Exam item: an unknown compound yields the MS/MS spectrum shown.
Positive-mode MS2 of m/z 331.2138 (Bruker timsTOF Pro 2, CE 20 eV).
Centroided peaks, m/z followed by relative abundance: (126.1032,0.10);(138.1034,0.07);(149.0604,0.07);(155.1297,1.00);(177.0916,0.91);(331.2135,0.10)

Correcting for [M+H]+, the parent compound comes out at 331.2138 - 1.0073 = 330.2065 Da.
19 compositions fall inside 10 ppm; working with C18H26N4O2 (+2.9 ppm; RDBE 8).
Major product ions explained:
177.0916 C11H13O2+, loss of C7H14N4
155.1297 C7H15N4+, loss of C11H12O2
149.0604 C9H9O2+, loss of C9H18N4
138.1034 C7H12N3+, loss of C11H15NO2
126.1032 C6H12N3+, loss of C12H15NO2
Output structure CCCn1c(C)nnc1CNC(CC)c1ccc2c(c1)OCCO2, formula C18H26N4O2.
